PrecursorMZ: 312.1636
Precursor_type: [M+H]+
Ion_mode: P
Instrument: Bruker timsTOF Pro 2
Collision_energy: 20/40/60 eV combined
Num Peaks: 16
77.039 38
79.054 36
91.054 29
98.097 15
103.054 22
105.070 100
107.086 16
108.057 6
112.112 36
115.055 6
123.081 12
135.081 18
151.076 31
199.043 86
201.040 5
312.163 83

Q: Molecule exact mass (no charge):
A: 311.1555
Q: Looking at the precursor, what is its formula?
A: C16H26NO3S+
Q: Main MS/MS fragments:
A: 199.043 C9H11O3S+; 135.081 C9H11O+; 112.112 C7H14N+; 105.070 C8H9+; 103.054 C8H7+; 91.054 C7H7+; 79.054 C6H7+; 77.039 C6H5+
Q: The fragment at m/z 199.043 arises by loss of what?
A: C7H15N
Q: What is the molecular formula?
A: C16H25NO3S
Q: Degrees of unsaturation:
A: 5
Q: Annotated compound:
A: 1-(2-methoxy-4,6-dimethylbenzenesulfonyl)-3,5-dimethylpiperidine
Q: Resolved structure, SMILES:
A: COc1cc(C)cc(C)c1S(=O)(=O)N1CC(C)CC(C)C1
